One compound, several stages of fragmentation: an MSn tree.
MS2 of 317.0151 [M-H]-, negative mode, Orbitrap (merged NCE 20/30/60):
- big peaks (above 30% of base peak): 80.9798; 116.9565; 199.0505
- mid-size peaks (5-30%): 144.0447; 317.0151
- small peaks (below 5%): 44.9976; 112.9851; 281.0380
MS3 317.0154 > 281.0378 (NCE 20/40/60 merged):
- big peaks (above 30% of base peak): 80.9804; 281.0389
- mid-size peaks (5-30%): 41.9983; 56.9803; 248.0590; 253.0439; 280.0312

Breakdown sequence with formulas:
C15H10ClN2O2S- -(ClH)-> C15H9N2O2S-
1. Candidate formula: C15H11ClN2O2S
2. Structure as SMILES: O=C(NCc1ccnc(-c2ccco2)c1)c1ccc(Cl)s1
